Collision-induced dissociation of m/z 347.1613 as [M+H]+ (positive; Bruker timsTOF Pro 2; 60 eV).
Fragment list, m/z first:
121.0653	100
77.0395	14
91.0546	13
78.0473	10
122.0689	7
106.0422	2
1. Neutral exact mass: 346.1529
2. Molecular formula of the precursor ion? C18H23N2O5+
3. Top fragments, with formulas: 121.0653 C8H9O+; 91.0546 C7H7+; 78.0473 C6H6+; 77.0395 C6H5+
4. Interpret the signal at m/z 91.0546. C7H7+
5. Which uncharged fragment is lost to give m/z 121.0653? C10H14N2O4
6. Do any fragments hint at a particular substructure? 121.0653 = methoxybenzyl, 91.0546 = benzyl/tropylium, 77.0395 = phenyl
7. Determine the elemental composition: C18H22N2O5
8. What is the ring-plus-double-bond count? 9
9. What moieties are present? ester; lactam; methoxy; benzene ring
10. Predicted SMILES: COc1ccc(CN2CC(C(=O)OCC3CCNC3=O)CC2=O)cc1
